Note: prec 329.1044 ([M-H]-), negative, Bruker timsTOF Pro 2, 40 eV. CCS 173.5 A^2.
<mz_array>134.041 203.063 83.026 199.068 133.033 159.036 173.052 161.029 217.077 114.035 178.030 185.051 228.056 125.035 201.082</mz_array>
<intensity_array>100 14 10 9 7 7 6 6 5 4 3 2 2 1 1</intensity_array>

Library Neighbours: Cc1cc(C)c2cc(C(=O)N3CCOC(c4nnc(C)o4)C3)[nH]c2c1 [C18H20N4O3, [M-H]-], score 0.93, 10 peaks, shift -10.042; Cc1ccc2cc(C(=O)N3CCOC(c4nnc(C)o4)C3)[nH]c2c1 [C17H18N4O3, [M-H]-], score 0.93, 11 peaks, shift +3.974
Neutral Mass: 330.1128
Formula: C16H15FN4O3
Smiles: Cc1nnc(C2CN(C(=O)c3cc4c(F)cccc4[nH]3)CCO2)o1
